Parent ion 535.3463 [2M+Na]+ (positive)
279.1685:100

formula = C13H24N2O3
fragments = 279.1685 C13H24N2NaO3+
instrument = Bruker timsTOF Pro 2
collision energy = stepped 20/40/60 eV
ccs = 228.5
